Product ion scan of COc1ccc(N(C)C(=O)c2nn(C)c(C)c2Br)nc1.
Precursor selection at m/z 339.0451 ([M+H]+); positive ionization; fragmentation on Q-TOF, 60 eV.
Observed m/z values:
strong (>30%): 200.966
medium (5-30%): 131.945 93.045 104.934 94.053
